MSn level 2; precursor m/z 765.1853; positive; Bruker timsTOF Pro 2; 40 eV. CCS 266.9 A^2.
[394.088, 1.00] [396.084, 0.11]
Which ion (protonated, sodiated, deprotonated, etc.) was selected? [2M+Na]+. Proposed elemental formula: C15H21N3O4S2. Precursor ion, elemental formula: C30H42N6NaO8S4+.
